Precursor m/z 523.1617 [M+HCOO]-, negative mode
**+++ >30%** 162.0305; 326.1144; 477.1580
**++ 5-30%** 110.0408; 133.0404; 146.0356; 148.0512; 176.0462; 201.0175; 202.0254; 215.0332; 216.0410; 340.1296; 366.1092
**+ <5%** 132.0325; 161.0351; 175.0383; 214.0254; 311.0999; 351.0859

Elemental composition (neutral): C25H23FN4O5. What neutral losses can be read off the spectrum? CH2O2 (formic acid from the adduct) to 477.1580. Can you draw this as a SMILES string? COc1ccc(CCn2c(=O)c3ncccc3n(CC(=O)Nc3ccc(F)cc3)c2=O)cc1OC. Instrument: Orbitrap ID-X. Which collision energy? NCE 15/20/60 merged.
